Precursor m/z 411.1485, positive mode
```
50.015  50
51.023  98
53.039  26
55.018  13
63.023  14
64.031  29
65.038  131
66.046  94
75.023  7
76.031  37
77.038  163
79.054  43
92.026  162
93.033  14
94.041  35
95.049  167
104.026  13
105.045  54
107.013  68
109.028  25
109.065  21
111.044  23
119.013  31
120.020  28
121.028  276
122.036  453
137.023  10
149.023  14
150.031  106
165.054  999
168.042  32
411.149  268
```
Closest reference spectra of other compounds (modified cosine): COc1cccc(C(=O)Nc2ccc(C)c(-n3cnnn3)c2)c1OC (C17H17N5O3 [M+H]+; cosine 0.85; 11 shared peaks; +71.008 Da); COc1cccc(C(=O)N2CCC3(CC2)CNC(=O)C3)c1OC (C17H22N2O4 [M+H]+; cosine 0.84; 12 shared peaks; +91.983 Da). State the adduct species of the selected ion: [M+H]+. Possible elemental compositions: C21H22N4O3S (-0.1 ppm), C17H27FO8S (+0.4 ppm), C11H27ClN4O10 (-0.8 ppm), C11H28FN4O7PS (+2.9 ppm); 86 CHNOPSFCl formulas within 5 ppm. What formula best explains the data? C21H22N4O3S. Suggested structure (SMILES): COc1cccc(C(=O)N2CCN(c3ccc(-c4cccs4)nn3)CC2)c1OC. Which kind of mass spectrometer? Orbitrap ID-X, MSn scans merged into one pseudo-MS2. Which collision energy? stepped or merged NCE 20/30/40/60.
